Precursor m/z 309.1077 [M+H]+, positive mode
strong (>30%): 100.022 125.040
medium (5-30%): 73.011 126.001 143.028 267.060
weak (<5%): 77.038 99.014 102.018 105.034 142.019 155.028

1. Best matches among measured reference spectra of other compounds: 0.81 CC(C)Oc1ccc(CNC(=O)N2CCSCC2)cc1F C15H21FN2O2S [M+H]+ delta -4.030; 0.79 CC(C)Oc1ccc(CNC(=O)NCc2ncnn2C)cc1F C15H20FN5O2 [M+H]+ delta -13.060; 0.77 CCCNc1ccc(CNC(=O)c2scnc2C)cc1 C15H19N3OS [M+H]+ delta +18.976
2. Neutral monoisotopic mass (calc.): 308.0995
3. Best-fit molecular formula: C15H17FN2O2S
4. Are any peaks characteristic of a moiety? 77.038 = phenyl
5. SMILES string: Cc1ncsc1C(=O)NCc1ccc(OC(C)C)c(F)c1
6. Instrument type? Bruker timsTOF Pro 2
7. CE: 40 eV
8. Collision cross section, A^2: 183.7
